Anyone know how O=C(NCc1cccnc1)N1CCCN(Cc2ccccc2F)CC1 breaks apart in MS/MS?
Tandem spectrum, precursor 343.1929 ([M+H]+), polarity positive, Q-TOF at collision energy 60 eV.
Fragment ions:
83.0293 53
93.0577 39
109.0452 999 C7H6F+
135.0558 61 C7H7N2O+
CCS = 175.4
